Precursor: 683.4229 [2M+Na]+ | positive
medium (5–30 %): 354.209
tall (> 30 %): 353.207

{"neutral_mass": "330.2168", "formula": "C17H26N6O", "instrument": "Bruker timsTOF Pro 2", "collision_energy": "60 eV", "ccs": "277.7"}
